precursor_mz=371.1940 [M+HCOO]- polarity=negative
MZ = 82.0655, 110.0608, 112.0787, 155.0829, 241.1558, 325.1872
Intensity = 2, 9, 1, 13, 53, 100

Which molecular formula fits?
C15H26N4O4
Formula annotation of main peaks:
325.1872 C15H25N4O4-, 241.1558 C12H21N2O3-, 155.0829 C7H11N2O2-, 110.0608 C6H8NO-
Which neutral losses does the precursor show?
CH2O2 (formic acid from the adduct) to 325.1872
In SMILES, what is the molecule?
CCC(COC)NC(=O)NC(c1nc(C)no1)C1CCOCC1
Instrument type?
Bruker timsTOF Pro 2
Collision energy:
20/40/60 eV combined
Collision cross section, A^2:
193.8
